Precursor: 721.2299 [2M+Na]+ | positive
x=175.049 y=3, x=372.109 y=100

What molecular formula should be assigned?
C17H20ClN3O3
Determine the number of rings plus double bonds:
9
Instrument:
Bruker timsTOF Pro 2
Collision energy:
40 eV
CCS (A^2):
270.1
